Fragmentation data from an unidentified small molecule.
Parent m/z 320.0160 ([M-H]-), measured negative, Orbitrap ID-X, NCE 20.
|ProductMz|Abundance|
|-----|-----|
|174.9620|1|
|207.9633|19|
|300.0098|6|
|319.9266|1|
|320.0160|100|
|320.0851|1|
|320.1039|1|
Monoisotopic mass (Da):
321.0238
Which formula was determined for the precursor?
C12H12ClFNO4S-
Top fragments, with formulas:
300.0098 C12H11ClNO4S-
Interpret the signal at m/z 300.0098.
C12H11ClNO4S-
What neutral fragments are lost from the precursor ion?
FH (hydrogen fluoride) to 300.0098
Neutral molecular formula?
C12H13ClFNO4S
Index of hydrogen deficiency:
6
Which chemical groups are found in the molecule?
carboxylic acid, sulfonamide, benzene ring, aryl fluoride, aryl chloride
Annotated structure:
O=C(O)C1CCC(NS(=O)(=O)c2ccc(Cl)cc2F)C1
Identify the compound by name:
rac-(1R,3S)-3-(4-chloro-2-fluorobenzenesulfonamido)cyclopentane-1-carboxylic acid
